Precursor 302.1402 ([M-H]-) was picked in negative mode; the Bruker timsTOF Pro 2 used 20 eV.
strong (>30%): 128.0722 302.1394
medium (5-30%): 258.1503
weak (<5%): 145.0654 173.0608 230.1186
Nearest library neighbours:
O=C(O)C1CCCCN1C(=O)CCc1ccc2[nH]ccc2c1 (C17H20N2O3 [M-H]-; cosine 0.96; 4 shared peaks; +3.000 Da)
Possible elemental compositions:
C8H23FN5O4P (+1.0 ppm), C17H21NO4 (+1.4 ppm), C11H23F2NO6 (-6.2 ppm); 23 CHNOPSFCl formulas within 10 ppm
So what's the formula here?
C17H21NO4
Any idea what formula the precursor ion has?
C17H20NO4-
Structural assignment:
O=C(O)C1CCCCN1C(=O)CC1CCOc2ccccc21
